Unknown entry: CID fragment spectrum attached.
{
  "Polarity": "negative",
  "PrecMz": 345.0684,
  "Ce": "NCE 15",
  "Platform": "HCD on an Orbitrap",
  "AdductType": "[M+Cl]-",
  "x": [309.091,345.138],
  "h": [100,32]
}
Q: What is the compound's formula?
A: C14H18N2O4S
Q: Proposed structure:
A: COCCNS(=O)(=O)c1ccc(-c2c(C)noc2C)cc1
Q: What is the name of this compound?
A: 4-(3,5-DIMETHYL-1,2-OXAZOL-4-YL)-N-(2-METHOXYETHYL)BENZENE-1-SULFONAMIDE
